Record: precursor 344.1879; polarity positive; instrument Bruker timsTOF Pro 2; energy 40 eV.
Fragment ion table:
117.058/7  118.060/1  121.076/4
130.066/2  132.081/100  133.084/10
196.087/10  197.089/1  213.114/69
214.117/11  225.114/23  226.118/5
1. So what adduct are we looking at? [M+H]+
2. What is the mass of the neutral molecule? 343.1797
3. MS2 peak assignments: 225.114 C13H13N4+, 213.114 C12H13N4+, 196.087 C12H10N3+, 132.081 C9H10N+, 117.058 C8H7N+
4. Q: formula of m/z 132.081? C9H10N+
5. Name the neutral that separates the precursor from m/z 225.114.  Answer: C8H9N
6. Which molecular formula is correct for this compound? C21H21N5
7. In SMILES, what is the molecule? c1ccc(-c2nc3c(c(NCC4CCc5cccnc54)n2)CCC3)nc1
